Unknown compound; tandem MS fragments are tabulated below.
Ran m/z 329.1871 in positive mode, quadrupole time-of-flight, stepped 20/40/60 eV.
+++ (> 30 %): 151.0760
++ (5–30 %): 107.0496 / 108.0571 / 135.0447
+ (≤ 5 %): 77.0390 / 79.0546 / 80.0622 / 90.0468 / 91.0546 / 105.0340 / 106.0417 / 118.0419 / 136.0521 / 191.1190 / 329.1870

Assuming [M+H]+, subtracting the adduct gives 329.1871 - 1.0073 = 328.1798 Da for the neutral.
Elemental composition C19H24N2O3 (+3.4 ppm, RDBE 9), picked from 37 formulas within 10 ppm.
Here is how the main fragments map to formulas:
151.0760 C9H11O2+, loss of C10H14N2O
135.0447 C8H7O2+, loss of C11H18N2O
108.0571 C7H8O+, loss of C12H17N2O2
107.0496 C7H7O+, loss of C12H18N2O2; hydroxybenzyl
91.0546 C7H7+, loss of C12H18N2O3; benzyl/tropylium
Portions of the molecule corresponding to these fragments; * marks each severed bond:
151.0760 *Cc1ccc(OC)c(OC)c1
135.0447 *c1ccc(OC)c(OC)c1
91.0546 *Cc1ccccc1
Verdict: COc1ccc(CN(C)C(=O)NCCc2ccccc2)cc1OC (formula C19H24N2O3).
